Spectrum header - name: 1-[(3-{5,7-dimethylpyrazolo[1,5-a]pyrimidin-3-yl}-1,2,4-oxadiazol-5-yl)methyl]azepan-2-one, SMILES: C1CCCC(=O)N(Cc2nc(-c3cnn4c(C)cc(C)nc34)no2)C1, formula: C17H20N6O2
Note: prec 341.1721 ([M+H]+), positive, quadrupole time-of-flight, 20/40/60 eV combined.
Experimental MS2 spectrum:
126.092:999[C7H12NO+] 154.087:874 98.097:835[C6H12N+] 188.094:66[C9H10N5+] 341.172:63[C17H21N6O2+] 81.070:31[C6H9+] 134.072:30[C7H8N3+] 173.083:28
Collision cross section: 177.0
